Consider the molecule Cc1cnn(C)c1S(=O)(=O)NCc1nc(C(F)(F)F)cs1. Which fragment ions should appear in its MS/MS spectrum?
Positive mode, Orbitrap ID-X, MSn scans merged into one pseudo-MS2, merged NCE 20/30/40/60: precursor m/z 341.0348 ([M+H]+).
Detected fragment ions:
m/z (Th)	Abund
54.034	26
97.076	100
122.021	17
159.022	25
165.993	24
177.033	54
184.004	54
341.034	16
